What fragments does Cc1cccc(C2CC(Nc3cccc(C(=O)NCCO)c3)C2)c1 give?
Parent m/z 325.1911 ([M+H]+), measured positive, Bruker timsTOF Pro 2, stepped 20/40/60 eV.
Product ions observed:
91.054 | 38 [C7H7+]
105.070 | 6 [C8H9+]
117.058 | 40 [C8H7N+]
118.065 | 28 [C8H8N+]
119.079 | 9
120.044 | 2 [C7H6NO+]
130.073 | 5
145.101 | 9 [C11H13+]
146.060 | 5 [C9H8NO+]
167.083 | 3
181.095 | 3 [C9H13N2O2+]
194.099 | 5
196.112 | 3
206.096 | 3
207.103 | 2
220.112 | 3 [C16H14N+]
221.120 | 4 [C16H15N+]
236.143 | 6 [C17H18N+]
264.139 | 100 [C18H18NO+]
325.191 | 13 [C20H25N2O2+]
CCS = 194.1
